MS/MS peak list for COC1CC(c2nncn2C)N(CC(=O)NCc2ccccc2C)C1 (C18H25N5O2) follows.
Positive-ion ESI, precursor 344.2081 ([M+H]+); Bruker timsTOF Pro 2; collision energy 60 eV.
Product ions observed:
77.0394:78[C6H5+] 79.0551:76[C6H7+] 80.0516:30 103.0551:81[C8H7+] 105.0707:999[C8H9+]
CCS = 188.6
